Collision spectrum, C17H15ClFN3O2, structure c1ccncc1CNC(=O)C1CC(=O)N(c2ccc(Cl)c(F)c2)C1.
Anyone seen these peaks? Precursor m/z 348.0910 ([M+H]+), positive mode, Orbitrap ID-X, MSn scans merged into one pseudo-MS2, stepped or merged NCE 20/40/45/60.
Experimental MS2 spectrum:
- >30%: 92.049 / 158.017 / 163.087 / 348.091
- 5-30%: 65.039 / 75.023 / 108.984 / 109.076 / 122.040 / 123.048 / 129.998 / 191.082
